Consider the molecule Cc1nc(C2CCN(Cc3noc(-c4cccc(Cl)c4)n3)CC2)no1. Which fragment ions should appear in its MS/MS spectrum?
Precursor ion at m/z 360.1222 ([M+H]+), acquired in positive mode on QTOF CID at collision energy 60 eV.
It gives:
over 30%: m/z 137.072 180.115
5 to 30%: m/z 80.050 85.040 94.066 95.061 96.081 109.076 111.000 121.077 138.103 138.995
